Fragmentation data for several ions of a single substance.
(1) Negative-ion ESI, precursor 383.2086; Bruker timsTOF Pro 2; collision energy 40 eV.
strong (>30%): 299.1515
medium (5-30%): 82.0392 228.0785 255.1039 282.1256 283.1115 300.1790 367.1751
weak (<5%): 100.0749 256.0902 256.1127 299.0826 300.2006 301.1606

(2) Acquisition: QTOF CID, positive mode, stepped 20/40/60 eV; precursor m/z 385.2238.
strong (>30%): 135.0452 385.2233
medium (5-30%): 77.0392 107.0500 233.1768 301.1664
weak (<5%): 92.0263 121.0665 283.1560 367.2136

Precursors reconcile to 384.2159 from 383.2086 as [M-H]-, 384.2165 from 385.2238 as [M+H]+.
{"formula": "C21H28N4O3", "fragments": "from the [M+H]+ precursor, 301.1664 C16H21N4O2+, 233.1768 C13H21N4+, 135.0452 C8H7O2+, 107.0500 C7H7O+, 77.0392 C6H5+", "smiles": "CCCCC(=O)N1CCCC(c2n[nH]cc2NC(=O)c2ccc(OC)cc2)C1"}
